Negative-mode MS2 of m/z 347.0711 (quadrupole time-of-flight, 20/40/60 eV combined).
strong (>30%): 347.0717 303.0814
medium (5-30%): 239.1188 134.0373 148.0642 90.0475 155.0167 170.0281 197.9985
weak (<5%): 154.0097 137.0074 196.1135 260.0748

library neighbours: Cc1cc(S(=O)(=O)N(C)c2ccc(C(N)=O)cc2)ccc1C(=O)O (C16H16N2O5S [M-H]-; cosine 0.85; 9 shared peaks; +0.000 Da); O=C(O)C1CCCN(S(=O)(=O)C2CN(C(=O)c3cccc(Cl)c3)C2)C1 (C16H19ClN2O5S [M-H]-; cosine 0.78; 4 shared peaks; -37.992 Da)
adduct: [M-H]-
neutral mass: 348.0780
formula: C16H16N2O5S
fragments: 303.0814 C15H15N2O3S-; 148.0642 C8H8N2O-; 134.0373 C8H6O2-
smiles: c1cc(S(=O)(=O)N(C)c2ccc(C(N)=O)cc2)c(C)cc1C(=O)O
